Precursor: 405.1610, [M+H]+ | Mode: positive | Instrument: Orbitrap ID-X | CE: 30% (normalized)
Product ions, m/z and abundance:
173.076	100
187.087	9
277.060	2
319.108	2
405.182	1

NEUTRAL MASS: 404.1536
PRECURSOR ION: C24H22FN2O3+
FRAGMENTS: 187.087 C11H11N2O+, 173.076 C12H10F+
FORMULA: C24H21FN2O3
RDBE: 15
CLASS: Naphthalenes
GROUPS: carboxylic acid, amide, nitrile, benzene ring, aryl fluoride
SMILES: CC(C(=O)Nc1cc(C#N)ccc1CCCC(=O)O)c1ccc(F)c2ccccc12
NAME: ONO-AE3-208
